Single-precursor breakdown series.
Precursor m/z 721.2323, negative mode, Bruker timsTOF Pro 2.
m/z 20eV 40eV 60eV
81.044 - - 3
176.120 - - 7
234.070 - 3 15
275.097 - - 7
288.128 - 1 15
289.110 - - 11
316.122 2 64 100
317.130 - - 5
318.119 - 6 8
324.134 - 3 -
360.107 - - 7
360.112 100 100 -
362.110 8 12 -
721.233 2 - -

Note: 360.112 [C18H19ClN3O3-] is the top peak at low CE, replaced by 316.122 [C17H19ClN3O-] once the energy is high.
Question: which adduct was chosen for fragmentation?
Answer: [2M-H]-
Question: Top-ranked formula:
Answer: C18H20ClN3O3
Question: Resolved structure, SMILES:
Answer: Cn1nc(C(=O)O)cc1C(=O)N1CCCCCC1c1ccc(Cl)cc1
Question: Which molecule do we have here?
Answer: 5-[2-(4-chlorophenyl)azepane-1-carbonyl]-1-methyl-1H-pyrazole-3-carboxylic acid
